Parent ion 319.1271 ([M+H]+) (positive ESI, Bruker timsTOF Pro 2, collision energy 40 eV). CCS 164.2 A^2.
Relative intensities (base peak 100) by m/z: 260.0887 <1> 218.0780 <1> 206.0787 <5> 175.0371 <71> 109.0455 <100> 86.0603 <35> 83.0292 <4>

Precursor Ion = C14H18F3N2O3+
Formula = C14H17F3N2O3
Smiles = C1(C(=O)N(C)Cc2ccccc2OC(F)(F)F)CNCCO1
